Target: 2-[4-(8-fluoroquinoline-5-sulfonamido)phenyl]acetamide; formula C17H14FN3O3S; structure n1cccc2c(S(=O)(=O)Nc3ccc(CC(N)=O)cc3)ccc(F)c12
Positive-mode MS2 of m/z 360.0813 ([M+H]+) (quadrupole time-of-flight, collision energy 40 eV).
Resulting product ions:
105.0592:22,
106.0658:396,
133.0529:45,
146.0410:516 (C9H5FN+),
147.0486:1000,
162.0359:76,
174.0475:71,
210.0017:152 (C9H5FNO2S+),
212.0172:31 (C9H7FNO2S+),
315.0603:180 (C16H12FN2O2S+)
